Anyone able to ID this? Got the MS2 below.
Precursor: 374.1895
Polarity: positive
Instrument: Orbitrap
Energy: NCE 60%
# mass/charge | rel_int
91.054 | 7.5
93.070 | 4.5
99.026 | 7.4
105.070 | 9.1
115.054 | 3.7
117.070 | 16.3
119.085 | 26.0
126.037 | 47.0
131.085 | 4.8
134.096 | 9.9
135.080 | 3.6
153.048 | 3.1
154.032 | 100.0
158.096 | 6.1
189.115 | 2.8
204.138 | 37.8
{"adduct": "[M+H]+", "formula": "C20H27N3O2S", "smiles": "CCc1csc(CC(=O)NC(CN2CCOCC2)c2ccc(C)cc2)n1"}
